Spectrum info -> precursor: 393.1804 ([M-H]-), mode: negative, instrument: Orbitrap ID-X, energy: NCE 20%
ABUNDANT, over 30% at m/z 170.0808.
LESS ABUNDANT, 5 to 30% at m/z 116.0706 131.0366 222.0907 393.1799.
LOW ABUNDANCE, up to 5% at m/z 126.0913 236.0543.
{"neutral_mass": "394.1893", "formula": "C23H26N2O4", "rdbe": "12", "smiles": "CC(C)C(NC(=O)CCn1ccc2cc(OCc3ccccc3)ccc21)C(=O)O"}
